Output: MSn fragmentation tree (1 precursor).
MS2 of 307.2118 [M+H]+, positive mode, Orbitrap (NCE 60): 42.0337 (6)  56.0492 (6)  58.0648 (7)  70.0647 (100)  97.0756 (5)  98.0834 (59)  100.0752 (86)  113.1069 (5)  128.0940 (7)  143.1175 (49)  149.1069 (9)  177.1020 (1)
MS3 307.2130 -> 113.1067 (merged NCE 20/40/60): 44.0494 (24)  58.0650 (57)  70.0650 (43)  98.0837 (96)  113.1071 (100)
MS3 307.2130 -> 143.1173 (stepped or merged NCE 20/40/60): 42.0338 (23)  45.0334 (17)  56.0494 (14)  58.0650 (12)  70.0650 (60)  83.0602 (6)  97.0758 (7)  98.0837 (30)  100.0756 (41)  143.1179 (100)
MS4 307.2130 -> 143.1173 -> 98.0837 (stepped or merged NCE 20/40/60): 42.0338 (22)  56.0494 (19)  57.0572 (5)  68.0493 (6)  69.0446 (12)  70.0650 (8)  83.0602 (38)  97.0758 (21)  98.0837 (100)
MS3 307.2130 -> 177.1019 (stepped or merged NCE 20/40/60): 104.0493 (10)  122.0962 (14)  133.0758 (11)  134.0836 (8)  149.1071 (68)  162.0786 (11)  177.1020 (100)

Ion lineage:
C16H27N4O2+ -(C10H14N2O2)-> C6H13N2+
C16H27N4O2+ -(C9H12N2O)-> C7H15N2O+ -(C2H5O)-> C5H10N2+
C16H27N4O2+ -(C6H14N2O)-> C10H13N2O+
Formula	C16H26N4O2
Smiles	CN(C)c1ccc(NC(=O)CN2CCN(CCO)CC2)cc1
